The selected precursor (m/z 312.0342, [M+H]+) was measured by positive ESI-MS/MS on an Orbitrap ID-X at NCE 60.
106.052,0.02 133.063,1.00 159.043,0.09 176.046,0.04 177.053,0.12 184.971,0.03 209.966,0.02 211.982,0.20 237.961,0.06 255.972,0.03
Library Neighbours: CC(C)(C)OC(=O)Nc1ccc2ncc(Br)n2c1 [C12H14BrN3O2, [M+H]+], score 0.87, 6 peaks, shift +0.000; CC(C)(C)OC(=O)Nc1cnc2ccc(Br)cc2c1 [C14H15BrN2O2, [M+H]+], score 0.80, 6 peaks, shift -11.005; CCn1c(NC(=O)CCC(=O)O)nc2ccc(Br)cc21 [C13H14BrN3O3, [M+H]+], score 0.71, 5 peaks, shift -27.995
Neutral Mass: 311.0269
Formula: C12H14BrN3O2
Smiles: CC(C)(C)OC(=O)Nc1cc2cn[nH]c2cc1Br
